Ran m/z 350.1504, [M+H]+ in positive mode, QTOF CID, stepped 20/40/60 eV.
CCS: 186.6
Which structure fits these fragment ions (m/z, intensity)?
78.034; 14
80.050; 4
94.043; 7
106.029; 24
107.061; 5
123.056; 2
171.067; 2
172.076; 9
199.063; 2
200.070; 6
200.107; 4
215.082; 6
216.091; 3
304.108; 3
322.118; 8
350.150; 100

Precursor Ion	C20H20N3O3+
Fragments	322.118 C18H16N3O3+; 215.082 C12H11N2O2+; 200.107 C13H14NO+; 200.070 C12H10NO2+; 172.076 C11H10NO+; 107.061 C6H7N2+; 106.029 C6H4NO+; 78.034 C5H4N+
Formula	C20H19N3O3
Rdbe	13
Smiles	CCOc1ccc(Oc2cc(CNC(=O)c3ccncc3)ccn2)cc1
